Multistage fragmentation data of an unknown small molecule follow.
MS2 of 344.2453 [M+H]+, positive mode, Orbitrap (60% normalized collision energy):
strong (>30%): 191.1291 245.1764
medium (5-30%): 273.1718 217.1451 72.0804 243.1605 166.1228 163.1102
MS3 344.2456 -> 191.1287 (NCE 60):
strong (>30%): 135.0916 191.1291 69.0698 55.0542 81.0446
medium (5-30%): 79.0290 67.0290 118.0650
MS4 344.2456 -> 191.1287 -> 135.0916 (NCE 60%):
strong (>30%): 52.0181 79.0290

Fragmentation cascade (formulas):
C19H30N5O+ -(C9H15NO)-> C10H15N4+ -(C2H4N2)-> C8H11N2+
Proposed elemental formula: C19H29N5O
Which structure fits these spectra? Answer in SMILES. O=C(C1CCN(c2cc(N3CCCCC3)ncn2)CC1)N1CCCC1
